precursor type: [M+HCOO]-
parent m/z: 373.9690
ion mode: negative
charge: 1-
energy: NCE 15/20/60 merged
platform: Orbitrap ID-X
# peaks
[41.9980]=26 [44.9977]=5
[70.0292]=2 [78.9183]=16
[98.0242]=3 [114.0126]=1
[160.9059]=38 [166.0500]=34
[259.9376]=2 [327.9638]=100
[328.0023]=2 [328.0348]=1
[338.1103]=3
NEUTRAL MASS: 328.9721
FORMULA: C12H12BrNO3S
SMILES: CC(O)(CNC(=O)c1cc(Br)cs1)c1ccco1
